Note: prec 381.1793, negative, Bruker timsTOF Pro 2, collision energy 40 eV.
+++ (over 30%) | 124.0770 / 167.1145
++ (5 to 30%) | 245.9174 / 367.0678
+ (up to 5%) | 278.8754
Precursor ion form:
[M-H]-
Write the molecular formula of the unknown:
C20H25F3N2O2
Assign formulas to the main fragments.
124.0770 C7H10NO-
Ring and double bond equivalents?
8
Propose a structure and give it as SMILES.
CC(=O)NC(CC1CCC1)C(=O)NC1CC(c2ccc(C(F)(F)F)cc2)C1
